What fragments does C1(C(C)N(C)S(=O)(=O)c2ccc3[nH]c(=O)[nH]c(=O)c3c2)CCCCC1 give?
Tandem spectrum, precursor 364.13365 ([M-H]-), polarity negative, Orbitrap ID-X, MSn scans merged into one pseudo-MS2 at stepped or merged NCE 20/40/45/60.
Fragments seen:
STRONG (>30%): 41.99838 [CNO-]; 65.99849; 119.02525; 160.02771 [C8H4N2O2-]; 163.01486; 176.02278; 364.13351 [C17H22N3O4S-]
MEDIUM (5-30%): 64.01921; 65.01449; 92.01422; 93.02203; 120.00919; 121.01694; 133.01704
WEAK (<5%): 41.00314; 50.00350; 52.01918; 93.00952; 223.98916 [C8H4N2O4S-]; 224.99743 [C8H5N2O4S-]
